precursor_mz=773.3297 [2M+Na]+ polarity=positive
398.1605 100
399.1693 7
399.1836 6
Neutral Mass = 375.1695
Formula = C21H21N5O2
Instrument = Bruker timsTOF Pro 2
Collision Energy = 60 eV
Ccs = 278.4
